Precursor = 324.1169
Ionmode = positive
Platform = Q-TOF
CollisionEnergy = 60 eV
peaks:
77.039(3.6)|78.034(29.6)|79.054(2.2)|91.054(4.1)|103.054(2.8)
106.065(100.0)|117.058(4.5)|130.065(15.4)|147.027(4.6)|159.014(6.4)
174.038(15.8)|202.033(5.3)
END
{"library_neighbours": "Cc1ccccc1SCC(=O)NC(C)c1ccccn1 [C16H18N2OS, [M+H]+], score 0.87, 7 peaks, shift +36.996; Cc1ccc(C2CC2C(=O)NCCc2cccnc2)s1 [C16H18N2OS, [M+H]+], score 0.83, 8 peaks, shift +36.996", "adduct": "[M+H]+", "formula": "C18H17N3OS", "fragments": "202.033 C11H8NOS+, 174.038 C10H8NS+, 159.014 C9H5NS+, 106.065 C7H8N+, 91.054 C7H7+, 78.034 C5H4N+, 77.039 C6H5+", "rdbe": "12", "groups": "amide; benzene ring; pyridine; thiazole", "name": "2-(4-methylphenyl)-N-[2-(pyridin-2-yl)ethyl]-1,3-thiazole-4-carboxamide", "smiles": "C(CNC(=O)c1csc(-c2ccc(C)cc2)n1)c1ccccn1"}
